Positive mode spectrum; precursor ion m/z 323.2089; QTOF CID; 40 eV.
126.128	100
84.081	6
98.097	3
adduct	[M+H]+
neutral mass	322.2005
formula	C16H26N4O3
groups	amide; alcohol; tertiary amine; piperidine; pyrrolidine
smiles	CCCN1CCCCC1C(=O)N1CC(O)CC1c1nc(C)no1
